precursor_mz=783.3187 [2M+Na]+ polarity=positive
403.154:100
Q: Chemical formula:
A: C21H21FN4O2
Q: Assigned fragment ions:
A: 403.154 C21H21FN4NaO2+
Q: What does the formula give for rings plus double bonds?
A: 13
Q: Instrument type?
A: Bruker timsTOF Pro 2
Q: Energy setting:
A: 20 eV
Q: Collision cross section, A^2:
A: 259.3
